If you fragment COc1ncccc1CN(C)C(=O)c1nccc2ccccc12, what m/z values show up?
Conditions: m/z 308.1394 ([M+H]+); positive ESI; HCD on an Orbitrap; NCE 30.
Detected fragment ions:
94.065,8 C6H8N+; 110.060,28 C6H8NO+; 122.060,100 C7H8NO+; 149.059,3
